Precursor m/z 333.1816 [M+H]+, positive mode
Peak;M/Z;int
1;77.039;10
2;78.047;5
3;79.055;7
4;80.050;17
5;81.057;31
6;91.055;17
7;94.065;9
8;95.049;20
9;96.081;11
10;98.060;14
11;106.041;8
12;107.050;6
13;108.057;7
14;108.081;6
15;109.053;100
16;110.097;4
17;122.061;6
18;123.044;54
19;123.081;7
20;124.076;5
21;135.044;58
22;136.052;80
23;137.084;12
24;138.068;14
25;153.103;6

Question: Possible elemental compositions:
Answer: C18H24N2O4 (+2.2 ppm), C13H25ClN6O2 (+4.7 ppm), C8H23ClF2N10 (-6.2 ppm); 35 CHNOPSFCl formulas within 10 ppm
Question: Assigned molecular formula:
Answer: C18H24N2O4
Question: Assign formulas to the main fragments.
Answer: 136.052 C8H8O2+, 135.044 C8H7O2+, 123.044 C7H7O2+, 109.053 C6H7NO+, 95.049 C6H7O+, 91.055 C7H7+, 81.057 C5H7N+, 80.050 C5H6N+
Question: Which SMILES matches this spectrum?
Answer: COc1cc(C)ccc1OCC(=O)N1CCCC2C(=O)N(C)CC21
Question: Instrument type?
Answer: Bruker timsTOF Pro 2
Question: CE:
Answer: 60 eV
Question: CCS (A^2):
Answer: 183.6
